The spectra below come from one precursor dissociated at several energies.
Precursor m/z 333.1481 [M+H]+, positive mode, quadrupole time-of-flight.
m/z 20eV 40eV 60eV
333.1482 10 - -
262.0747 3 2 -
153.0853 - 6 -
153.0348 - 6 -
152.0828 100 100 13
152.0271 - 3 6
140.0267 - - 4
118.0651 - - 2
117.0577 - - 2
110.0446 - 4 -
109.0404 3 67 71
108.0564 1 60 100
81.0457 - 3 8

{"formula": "C17H21ClN4O", "smiles": "C1CN(c2ccc(Cl)cc2)CC(C)(C)N1C(=O)c1c[nH]c(C)n1"}
